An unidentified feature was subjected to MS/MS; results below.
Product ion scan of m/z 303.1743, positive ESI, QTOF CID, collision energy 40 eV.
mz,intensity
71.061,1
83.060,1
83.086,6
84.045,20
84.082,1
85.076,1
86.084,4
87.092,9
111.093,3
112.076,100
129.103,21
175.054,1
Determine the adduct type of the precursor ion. [M+H]+
Neutral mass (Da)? 302.1664
Precursor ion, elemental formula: C14H27N2O3S+
Major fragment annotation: 129.103 C6H13N2O+; 112.076 C6H10NO+; 111.093 C6H11N2+; 87.092 C4H11N2+; 86.084 C4H10N2+; 84.045 C4H6NO+; 83.086 C6H11+
Give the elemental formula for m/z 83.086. C6H11+
The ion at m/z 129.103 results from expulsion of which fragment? C8H14O2S
Molecular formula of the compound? C14H26N2O3S
What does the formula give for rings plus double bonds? 3
Predicted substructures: lactam; sulfonamide
Assigned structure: CCN1CC(NS(=O)(=O)CCC2CCCCC2)CC1=O
